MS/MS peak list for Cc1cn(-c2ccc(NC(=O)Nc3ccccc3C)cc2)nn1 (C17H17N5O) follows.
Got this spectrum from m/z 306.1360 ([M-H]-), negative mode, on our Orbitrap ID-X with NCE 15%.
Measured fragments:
mass_to_charge = [173.0832, 130.0535, 145.0771, 171.0565]
abundance = [100, 7, 3, 3]
